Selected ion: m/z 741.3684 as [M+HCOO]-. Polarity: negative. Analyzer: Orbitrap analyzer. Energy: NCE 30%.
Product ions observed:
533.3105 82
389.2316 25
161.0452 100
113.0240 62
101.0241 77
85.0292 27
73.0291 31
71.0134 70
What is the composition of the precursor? C37H57O15-. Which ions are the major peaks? 533.3105 C30H45O8-, 161.0452 C6H9O5-, 101.0241 C4H5O3-. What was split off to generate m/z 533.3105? C7H12O7. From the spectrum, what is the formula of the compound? C36H56O13. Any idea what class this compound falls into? Steroids and steroid derivatives / Steroid lactones. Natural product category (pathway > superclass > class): Terpenoids / Steroids. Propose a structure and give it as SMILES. COC1CC(OC2CCC3(C)C4CCC5(C)C(C6=CC(=O)OC6)CCC5(O)C4CCC3(O)C2)OC(C)C1OC1OC(CO)C(O)C(O)C1O. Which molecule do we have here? Periplocin.
